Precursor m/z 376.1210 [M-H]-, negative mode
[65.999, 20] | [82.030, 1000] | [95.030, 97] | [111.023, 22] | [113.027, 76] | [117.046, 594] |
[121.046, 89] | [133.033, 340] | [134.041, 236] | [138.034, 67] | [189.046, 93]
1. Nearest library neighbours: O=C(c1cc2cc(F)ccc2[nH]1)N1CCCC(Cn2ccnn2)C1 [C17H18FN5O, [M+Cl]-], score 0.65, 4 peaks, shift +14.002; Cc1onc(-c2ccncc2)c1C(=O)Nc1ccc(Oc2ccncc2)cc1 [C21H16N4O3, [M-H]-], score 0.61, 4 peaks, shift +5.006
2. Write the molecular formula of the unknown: C20H16FN5O2
3. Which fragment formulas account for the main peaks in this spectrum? 138.034 C10H4N-, 134.041 C8H5FN-, 133.033 C8H4FN-, 117.046 C7H5N2-, 95.030 C6H4F-, 82.030 C4H4NO-
4. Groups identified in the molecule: amide, benzene ring, pyridine, pyrazole, aryl fluoride
5. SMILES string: Cc1onc(-c2ccc(F)cc2)c1C(=O)NCc1cccnc1-n1cccn1
6. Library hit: 3-(4-fluorophenyl)-5-methyl-N-{[2-(1H-pyrazol-1-yl)pyridin-3-yl]methyl}-1,2-oxazole-4-carboxamide
7. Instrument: Bruker timsTOF Pro 2
8. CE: 60 eV
9. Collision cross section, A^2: 186.9
